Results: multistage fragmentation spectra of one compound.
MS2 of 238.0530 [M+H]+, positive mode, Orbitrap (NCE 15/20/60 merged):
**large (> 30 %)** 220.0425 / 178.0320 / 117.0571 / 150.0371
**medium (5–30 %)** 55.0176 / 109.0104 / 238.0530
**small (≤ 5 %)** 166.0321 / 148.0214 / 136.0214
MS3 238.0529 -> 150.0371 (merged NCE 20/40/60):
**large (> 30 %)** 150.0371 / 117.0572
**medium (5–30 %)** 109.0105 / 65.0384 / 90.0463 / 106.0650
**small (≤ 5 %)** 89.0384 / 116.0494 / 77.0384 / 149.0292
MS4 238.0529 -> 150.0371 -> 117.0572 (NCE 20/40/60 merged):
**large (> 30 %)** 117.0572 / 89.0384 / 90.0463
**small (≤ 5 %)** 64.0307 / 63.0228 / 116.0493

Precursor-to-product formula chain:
C11H12NO3S+ -(C3H4O3)-> C8H8NS+ -(HS)-> C8H7N+
Anyone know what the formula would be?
C11H11NO3S
Please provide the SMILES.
O=C(O)CCN1C(=O)CSc2ccccc21
